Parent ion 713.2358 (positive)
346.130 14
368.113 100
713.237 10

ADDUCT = [2M+Na]+
FORMULA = C16H16FN5O3
RDBE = 11
INSTRUMENT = Bruker timsTOF Pro 2
COLLISION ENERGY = stepped 20/40 eV
CCS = 255.9
